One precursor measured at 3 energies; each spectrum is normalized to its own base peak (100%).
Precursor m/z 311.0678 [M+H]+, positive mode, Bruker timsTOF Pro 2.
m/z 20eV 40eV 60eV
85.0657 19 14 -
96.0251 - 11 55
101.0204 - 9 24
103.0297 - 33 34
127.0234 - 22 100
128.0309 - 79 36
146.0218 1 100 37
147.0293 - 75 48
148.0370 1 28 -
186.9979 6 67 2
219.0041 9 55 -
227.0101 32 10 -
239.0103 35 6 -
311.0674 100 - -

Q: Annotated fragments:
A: 239.0103 C7H6F3N2O2S+, 227.0101 C6H6F3N2O2S+, 148.0370 C6H5F3N+, 146.0218 C6H3F3N+, 128.0309 C6H4F2N+, 85.0657 C5H9O+
Q: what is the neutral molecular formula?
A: C11H13F3N2O3S
Q: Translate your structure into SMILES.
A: O=S(=O)(NCC1CCCO1)c1cccnc1C(F)(F)F
